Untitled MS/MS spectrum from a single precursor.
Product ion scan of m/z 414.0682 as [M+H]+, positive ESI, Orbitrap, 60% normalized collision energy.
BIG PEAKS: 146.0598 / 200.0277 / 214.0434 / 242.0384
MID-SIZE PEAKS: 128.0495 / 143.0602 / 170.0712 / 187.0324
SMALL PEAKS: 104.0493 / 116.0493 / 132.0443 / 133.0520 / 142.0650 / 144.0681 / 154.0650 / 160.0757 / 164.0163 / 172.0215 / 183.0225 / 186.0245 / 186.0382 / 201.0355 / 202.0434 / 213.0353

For [M+H]+ the neutral molecule weighs 414.0682 - 1.0073 = 413.0609.
Mass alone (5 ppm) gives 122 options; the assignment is C18H15N5O3S2, error -1.7 ppm, RDBE 14.
Fragment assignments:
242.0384 C12H8N3OS+, loss of C6H8N2O2S
214.0434 C11H8N3S+, loss of C7H8N2O3S
202.0434 C10H8N3S+, loss of C8H8N2O3S
200.0277 C10H6N3S+, loss of C8H10N2O3S
170.0712 C10H8N3+, loss of C8H8N2O3S2
132.0443 C8H6NO+, loss of C10H10N4O2S2
104.0493 C7H6N+, loss of C11H10N4O3S2
Fragment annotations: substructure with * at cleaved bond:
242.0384 *C(=O)CSc1nnc2ccc3ccccc3n12
214.0434 *CSc1nnc2ccc3ccccc3n12
202.0434 *Sc1nnc2ccc3ccccc3n12
200.0277 *Sc1nnc2ccc3ccccc3n12
The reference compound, NS(=O)(=O)c1ccc(NC(=O)CSc2nnc3ccc4ccccc4n23)cc1, has the formula C18H15N5O3S2.
